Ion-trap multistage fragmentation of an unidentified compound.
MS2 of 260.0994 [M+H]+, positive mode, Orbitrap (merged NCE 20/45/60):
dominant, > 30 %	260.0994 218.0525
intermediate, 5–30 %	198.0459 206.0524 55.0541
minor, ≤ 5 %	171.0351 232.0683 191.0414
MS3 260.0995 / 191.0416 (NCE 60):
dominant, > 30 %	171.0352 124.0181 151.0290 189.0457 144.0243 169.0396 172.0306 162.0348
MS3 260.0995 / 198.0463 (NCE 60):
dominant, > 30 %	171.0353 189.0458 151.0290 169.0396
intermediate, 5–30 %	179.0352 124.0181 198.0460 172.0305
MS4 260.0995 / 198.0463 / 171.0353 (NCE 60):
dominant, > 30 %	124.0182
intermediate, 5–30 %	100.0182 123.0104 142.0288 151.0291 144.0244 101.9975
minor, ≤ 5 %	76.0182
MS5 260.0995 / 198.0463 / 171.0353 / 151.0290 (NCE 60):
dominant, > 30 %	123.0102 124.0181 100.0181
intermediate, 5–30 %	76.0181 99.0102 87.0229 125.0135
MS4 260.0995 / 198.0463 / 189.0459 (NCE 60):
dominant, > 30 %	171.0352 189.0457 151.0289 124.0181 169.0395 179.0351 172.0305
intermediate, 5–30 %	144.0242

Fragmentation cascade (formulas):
C14H12F2N3+, minus C4H7N gives C10H5F2N2+
C14H12F2N3+, minus C3H7F gives C11H5FN3+, minus CHN gives C10H4FN2+, minus FH gives C10H3N2+
Anyone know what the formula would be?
C14H11F2N3
Write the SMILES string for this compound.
N#Cc1cnc2c(F)cc(F)cc2c1N1CCCC1
